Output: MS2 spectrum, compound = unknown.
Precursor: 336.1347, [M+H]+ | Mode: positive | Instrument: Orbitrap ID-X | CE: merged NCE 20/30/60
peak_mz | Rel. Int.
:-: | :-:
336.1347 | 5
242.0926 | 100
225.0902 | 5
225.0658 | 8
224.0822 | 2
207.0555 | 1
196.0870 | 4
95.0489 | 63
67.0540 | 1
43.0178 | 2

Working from [M+H]+: M = 336.1347 - 1.0073 = 335.1274 Da.
How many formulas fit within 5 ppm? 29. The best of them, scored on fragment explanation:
C19H17N3O3 +1.3 ppm, 100%
C9H15F2N9O3 +2.5 ppm, 100%
C11H21N5O5S +3.2 ppm, 100%
Tie-break: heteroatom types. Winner C19H17N3O3 (+1.3 ppm, RDBE 13); runner-up C9H15F2N9O3 needs more element kinds.
Explaining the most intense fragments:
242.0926 C13H12N3O2+, loss of C6H6O
225.0658 C13H9N2O2+, loss of C6H9NO
196.0870 C12H10N3+, loss of C7H8O3
95.0489 C6H7O+, loss of C13H11N3O2
The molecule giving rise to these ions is Cc1ccc(CNc2ncnc3ccc(-c4ccc(CO)o4)cc23)o1 (C19H17N3O3).
